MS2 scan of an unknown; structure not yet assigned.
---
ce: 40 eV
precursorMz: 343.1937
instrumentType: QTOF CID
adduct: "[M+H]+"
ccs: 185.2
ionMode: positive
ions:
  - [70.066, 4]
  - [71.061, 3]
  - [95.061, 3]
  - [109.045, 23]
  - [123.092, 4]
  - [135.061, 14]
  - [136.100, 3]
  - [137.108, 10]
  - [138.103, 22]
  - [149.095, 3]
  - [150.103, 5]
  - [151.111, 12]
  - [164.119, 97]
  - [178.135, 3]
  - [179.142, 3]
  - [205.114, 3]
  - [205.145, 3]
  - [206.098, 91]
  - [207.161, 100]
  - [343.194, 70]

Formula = C19H23FN4O
Smiles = CC(C)c1nccc(N2CCN(C(=O)Cc3ccccc3F)CC2)n1
